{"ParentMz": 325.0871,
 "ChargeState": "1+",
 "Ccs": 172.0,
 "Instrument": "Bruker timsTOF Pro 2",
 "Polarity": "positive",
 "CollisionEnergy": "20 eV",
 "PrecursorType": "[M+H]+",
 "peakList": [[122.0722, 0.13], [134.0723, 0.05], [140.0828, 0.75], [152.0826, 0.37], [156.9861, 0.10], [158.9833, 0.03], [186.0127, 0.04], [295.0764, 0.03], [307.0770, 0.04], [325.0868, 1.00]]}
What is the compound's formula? C14H14ClFN4O2. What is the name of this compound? 3-chloro-2-fluoro-N-{[(2S,3S)-2-(1H-1,2,4-triazol-5-yl)oxolan-3-yl]methyl}benzamide. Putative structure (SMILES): O=C(NCC1CCOC1c1ncn[nH]1)c1cccc(Cl)c1F.
